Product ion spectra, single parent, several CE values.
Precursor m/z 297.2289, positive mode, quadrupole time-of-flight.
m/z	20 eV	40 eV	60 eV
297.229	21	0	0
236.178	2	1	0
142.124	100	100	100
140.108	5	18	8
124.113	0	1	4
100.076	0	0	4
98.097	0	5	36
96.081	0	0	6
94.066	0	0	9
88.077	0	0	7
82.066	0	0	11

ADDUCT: [M+H]+
FRAGMENTS: 142.124 C8H16NO+, 140.108 C8H14NO+, 98.097 C6H12N+, 82.066 C5H8N+
FORMULA: C15H28N4O2
SMILES: CC(C)c1nc(CN(C)CC2CCN(CCO)CC2)no1
NAME: 2-(4-{[methyl({[5-(propan-2-yl)-1,2,4-oxadiazol-3-yl]methyl})amino]methyl}piperidin-1-yl)ethan-1-ol
